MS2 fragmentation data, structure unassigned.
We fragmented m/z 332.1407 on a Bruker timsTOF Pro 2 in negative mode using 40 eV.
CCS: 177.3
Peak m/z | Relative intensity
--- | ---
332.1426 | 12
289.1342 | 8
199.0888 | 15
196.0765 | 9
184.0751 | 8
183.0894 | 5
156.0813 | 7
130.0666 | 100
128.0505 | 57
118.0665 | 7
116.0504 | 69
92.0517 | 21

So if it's [M-H]-, the molecule itself is 332.1407 + 1.0073 = 333.1480 Da.
formula_candidates=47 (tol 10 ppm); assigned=C20H19N3O2; error=+0.7 ppm; rdbe=13
Proposed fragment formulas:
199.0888 C12H11N2O-, loss of C8H7NO
130.0666 C9H8N-, loss of C11H10N2O2
128.0505 C9H6N-, loss of C11H12N2O2
116.0504 C8H6N-, loss of C12H12N2O2
92.0517 C6H6N-, loss of C14H12N2O2
Assign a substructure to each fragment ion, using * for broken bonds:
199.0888 *CC(*)NC(=O)Cc1c[nH]c2ccccc12
130.0666 *Cc1c[nH]c2ccccc12
128.0505 *Cc1c[nH]c2ccccc12
116.0504 *c1c[nH]c2ccccc12
Record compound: 2-(1H-indol-3-yl)-N-(2-oxo-1-phenylpyrrolidin-3-yl)acetamide [C20H19N3O2] O=C(Cc1c[nH]c2ccccc12)NC1CCN(c2ccccc2)C1=O
